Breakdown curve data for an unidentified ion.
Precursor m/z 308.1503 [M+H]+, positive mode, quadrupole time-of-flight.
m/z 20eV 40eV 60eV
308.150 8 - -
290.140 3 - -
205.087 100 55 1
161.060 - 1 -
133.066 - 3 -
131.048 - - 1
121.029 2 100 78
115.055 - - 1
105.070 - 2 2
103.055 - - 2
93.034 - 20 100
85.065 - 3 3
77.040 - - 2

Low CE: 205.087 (C12H13O3+) most intense. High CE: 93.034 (C6H5O+) most intense.
1. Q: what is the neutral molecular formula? C16H21NO5
2. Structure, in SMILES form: CN(CCC(=O)O)C(=O)c1cccc(OCC2CCCO2)c1
